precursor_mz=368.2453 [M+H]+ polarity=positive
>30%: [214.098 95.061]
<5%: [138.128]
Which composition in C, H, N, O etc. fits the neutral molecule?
C21H29N5O
Product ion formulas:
214.098 C12H12N3O+, 95.061 C5H7N2+
Which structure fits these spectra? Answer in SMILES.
Cn1cc(CNc2ccc(C(=O)NCC3CCN(C4CC4)CC3)cc2)cn1
MS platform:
Bruker timsTOF Pro 2
Collision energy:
40 eV
CCS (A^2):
202.6
